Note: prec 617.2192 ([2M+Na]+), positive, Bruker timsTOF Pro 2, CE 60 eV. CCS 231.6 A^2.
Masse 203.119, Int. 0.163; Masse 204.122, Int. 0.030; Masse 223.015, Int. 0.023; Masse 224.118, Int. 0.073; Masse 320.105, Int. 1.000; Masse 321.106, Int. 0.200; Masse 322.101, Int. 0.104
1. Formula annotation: C13H19N3O3S
